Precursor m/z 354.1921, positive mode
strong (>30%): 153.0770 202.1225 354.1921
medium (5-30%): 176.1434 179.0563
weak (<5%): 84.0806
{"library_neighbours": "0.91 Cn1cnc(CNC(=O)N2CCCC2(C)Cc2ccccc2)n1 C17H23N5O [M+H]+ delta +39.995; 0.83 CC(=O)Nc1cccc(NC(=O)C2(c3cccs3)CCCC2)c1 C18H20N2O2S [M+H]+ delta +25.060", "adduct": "[M+H]+", "candidate_formulas": "C15H28FNO7 (-0.4 ppm), C19H23N5O2 (-1.0 ppm), C14H24ClN9 (+1.4 ppm), C16H32FNO2S2 (-2.9 ppm); 17 CHNOPSFCl formulas within 5 ppm", "formula": "C19H23N5O2", "fragments": "202.1225 C13H16NO+, 176.1434 C12H18N+, 153.0770 C6H9N4O+", "smiles": "c1ccc(CC2(C)CCCN2C(=O)Nc2ccc(C(=O)NC)nn2)cc1", "instrument": "Orbitrap ID-X", "collision_energy": "NCE 20"}
